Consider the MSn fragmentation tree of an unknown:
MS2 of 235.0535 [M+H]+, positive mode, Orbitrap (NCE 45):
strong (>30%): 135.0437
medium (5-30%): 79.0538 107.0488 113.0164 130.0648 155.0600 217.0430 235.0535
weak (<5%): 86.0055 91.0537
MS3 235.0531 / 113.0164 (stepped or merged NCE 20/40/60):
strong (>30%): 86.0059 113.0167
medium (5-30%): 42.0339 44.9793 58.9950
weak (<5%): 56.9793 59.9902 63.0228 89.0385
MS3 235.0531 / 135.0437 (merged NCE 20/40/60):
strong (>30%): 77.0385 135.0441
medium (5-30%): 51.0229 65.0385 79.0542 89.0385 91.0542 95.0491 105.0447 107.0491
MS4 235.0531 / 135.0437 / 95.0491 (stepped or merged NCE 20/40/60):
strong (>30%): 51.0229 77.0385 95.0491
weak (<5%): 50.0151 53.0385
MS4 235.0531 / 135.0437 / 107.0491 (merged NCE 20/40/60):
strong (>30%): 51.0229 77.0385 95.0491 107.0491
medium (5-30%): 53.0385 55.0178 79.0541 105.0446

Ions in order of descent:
C11H11N2O2S+, minus C7H6O2 gives C4H5N2S+
C11H11N2O2S+, minus C3H4N2S gives C8H7O2+, minus C2O gives C6H7O+
C11H11N2O2S+, minus C3H4N2S gives C8H7O2+, minus CO gives C7H7O+
1. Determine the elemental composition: C11H10N2O2S
2. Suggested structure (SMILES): Nc1ncc(Cc2cccc(C(=O)O)c2)s1
